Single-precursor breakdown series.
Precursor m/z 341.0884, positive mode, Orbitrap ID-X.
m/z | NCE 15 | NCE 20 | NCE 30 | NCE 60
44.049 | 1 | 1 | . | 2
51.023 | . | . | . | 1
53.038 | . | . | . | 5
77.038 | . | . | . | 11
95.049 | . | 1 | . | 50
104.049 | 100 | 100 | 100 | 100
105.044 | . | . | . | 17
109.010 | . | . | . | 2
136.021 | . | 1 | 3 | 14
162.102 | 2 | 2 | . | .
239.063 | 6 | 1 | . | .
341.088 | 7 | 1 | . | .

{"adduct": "[M+H]+", "fragments": "136.021 C7H6NS+; 104.049 C7H6N+; 77.038 C6H5+", "formula": "C17H16N4S2", "smiles": "CN(C)N=C1SC(=Nc2ccccc2)C(=Nc2ccccc2)S1"}
